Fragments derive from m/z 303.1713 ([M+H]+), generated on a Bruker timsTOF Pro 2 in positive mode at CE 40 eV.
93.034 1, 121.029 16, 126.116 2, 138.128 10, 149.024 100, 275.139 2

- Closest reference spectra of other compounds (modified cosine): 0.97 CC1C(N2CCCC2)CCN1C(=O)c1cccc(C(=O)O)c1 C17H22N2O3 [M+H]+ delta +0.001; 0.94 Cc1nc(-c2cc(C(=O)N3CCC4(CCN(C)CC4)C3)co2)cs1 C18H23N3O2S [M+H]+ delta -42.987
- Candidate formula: C17H22N2O3
- Molecular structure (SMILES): N1(C2CCN(C(=O)c3ccc(C(=O)O)cc3)C2C)CCCC1
